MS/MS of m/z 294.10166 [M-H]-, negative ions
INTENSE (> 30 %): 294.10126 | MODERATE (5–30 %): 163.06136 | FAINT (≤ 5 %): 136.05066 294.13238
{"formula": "C12H17N5O2S", "rdbe": "7", "smiles": "COC(C)(C)c1nsc(NCc2nc(C)cc(=O)[nH]2)n1", "instrument": "Orbitrap ID-X", "collision_energy": "NCE 20"}
